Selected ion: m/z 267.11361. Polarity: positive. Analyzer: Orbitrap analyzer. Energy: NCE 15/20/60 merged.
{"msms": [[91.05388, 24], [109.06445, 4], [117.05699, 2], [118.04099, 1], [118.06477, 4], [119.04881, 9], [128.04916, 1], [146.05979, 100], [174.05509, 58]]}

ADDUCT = [M+H]+
FORMULA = C16H14N2O2
SMILES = O=C(CN1Cc2ccccc2C1=O)Nc1ccccc1
